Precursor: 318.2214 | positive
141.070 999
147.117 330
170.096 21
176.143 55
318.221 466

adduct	[M+H]+
formula	C23H27N
precursor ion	C23H28N+
class	Benzenoids > Naphthalenes
groups	tertiary amine, benzene ring
smiles	CN(Cc1ccc(C(C)(C)C)cc1)Cc1cccc2ccccc12
name	butenafine
instrument	Orbitrap ID-X
collision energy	NCE 20
